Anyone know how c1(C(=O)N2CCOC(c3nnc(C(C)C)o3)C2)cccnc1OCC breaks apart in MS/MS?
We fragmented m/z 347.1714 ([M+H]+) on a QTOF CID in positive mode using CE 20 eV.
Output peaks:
{"masses": [183.1131, 347.1717, 150.0553, 141.1025, 122.0239, 198.1236, 319.1402, 165.0662, 226.1554, 207.0769],
 "heights": [100, 65, 64, 8, 7, 6, 6, 5, 3, 3]}
